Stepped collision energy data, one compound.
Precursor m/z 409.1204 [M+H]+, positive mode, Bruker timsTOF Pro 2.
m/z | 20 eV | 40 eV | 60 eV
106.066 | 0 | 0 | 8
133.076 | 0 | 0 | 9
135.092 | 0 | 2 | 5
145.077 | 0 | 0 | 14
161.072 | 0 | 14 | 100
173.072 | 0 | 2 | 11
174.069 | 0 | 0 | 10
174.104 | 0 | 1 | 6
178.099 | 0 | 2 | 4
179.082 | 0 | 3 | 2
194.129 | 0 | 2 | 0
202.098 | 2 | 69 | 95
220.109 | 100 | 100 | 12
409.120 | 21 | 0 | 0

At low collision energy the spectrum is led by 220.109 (C11H14N3O2+); at high energy, 161.072 (C9H9N2O+) takes over.
1. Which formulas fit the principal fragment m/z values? 220.109 C11H14N3O2+; 202.098 C11H12N3O+; 173.072 C10H9N2O+; 161.072 C9H9N2O+; 145.077 C9H9N2+
2. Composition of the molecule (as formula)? C19H22Cl2N4O2
3. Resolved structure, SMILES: CC(=O)NCC1CCn2ncc(C(=O)NCCc3ccc(Cl)cc3Cl)c2C1
